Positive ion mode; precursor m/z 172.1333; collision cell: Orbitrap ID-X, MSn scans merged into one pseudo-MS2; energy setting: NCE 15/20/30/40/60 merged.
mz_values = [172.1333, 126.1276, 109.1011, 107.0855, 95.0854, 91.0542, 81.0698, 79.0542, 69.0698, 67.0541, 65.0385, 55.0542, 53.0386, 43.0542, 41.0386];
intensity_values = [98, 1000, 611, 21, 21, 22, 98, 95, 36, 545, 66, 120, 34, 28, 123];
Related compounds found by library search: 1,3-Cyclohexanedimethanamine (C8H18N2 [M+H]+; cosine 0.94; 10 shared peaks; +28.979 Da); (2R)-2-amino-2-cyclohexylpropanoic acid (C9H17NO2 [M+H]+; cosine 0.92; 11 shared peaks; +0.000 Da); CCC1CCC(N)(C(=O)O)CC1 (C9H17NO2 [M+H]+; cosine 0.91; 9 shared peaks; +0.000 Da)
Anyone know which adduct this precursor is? [M+H]+
Provide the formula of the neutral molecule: C9H17NO2
What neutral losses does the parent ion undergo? CH2O2 (formic acid (or H2O + CO)) to 126.1276
Tentative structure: CC1CCCC(C(N)C(=O)O)C1
